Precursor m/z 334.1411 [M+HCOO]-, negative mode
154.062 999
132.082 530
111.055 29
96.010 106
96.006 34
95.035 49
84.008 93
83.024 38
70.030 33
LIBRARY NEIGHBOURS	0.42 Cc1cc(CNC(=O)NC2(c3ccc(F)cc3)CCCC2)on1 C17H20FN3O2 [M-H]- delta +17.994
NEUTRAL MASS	289.1426
CANDIDATE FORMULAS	C15H19N3O3 (+0.9 ppm), C12H20FN3O4 (-3.1 ppm), C11H23F3NO2P (+3.6 ppm), C10H20ClN7O (+3.8 ppm), C8H16FN9O2 (+6.2 ppm); 19 CHNOPSFCl formulas within 10 ppm
FORMULA	C15H19N3O3
FRAGMENTS	154.062 C6H8N3O2-; 132.082 C9H10N-; 96.010 C4H2NO2-; 84.008 C3H2NO2-; 83.024 C3H3N2O-
SMILES	Cc1cc(CNC(=O)NC(CO)Cc2ccccc2)on1
INSTRUMENT	Bruker timsTOF Pro 2
COLLISION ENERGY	40 eV
CCS	183.0
